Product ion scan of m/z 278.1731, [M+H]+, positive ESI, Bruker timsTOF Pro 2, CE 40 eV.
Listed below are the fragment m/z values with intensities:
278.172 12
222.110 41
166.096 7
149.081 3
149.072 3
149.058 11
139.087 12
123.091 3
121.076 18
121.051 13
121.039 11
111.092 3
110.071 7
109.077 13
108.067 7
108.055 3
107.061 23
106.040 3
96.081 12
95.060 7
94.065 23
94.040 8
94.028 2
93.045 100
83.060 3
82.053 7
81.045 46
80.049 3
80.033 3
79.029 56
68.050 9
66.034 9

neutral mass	277.1651
formula	C12H19N7O
smiles	CCN(CC(=O)NC(C)(C)C)c1ccc2nnnn2n1
